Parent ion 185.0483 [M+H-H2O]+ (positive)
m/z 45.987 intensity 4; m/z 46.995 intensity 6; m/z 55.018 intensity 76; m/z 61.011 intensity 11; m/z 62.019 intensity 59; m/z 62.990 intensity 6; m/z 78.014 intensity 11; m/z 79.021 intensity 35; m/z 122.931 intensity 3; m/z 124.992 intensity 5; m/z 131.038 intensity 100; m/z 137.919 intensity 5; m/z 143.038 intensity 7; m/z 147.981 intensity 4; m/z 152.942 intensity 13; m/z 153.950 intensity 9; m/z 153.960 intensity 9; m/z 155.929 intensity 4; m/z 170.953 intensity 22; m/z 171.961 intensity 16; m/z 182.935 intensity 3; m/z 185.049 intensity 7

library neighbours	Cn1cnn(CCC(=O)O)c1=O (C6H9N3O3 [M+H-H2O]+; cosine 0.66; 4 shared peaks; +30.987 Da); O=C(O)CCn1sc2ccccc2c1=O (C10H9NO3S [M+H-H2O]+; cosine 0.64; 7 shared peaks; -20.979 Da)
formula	C8H11ClN2O2
fragments	143.038 C6H8ClN2+, 131.038 C5H8ClN2+, 55.018 C3H3O+
smiles	c1(C)nn(CCC(=O)O)c(C)c1Cl
instrument	Orbitrap ID-X
collision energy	30% (normalized)
